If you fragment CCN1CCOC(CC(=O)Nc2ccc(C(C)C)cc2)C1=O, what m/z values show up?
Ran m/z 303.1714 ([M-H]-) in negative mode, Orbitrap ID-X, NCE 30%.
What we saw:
[216.1026,87];[215.0938,167];[214.0863,999];[214.0507,46];[186.0910,94];[134.0968,76];[124.0759,233]
